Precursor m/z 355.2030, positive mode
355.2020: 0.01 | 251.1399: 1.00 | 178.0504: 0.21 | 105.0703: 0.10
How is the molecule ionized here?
[M+H]+
Formula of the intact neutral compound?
C21H26N2O3
What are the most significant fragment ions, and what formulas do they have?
251.1399 C13H19N2O3+; 178.0504 C9H8NO3+; 105.0703 C8H9+
Top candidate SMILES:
CCCCN(C(=O)c1cc(C(N)=O)ccc1OC)C(C)c1ccccc1
Instrument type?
Bruker timsTOF Pro 2
CE:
20 eV
Collision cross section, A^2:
187.0
